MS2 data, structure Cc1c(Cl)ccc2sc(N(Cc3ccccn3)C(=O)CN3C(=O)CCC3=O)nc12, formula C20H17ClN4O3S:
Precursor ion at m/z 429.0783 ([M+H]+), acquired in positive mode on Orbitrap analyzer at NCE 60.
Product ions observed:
84.044 (78, C4H6NO+), 93.057 (50, C6H7N+), 110.060 (100), 112.039 (42, C5H6NO2+), 198.001 (37), 254.074 (22, C14H12N3S+), 273.025 (90, C14H10ClN2S+), 290.051 (43, C14H13ClN3S+)
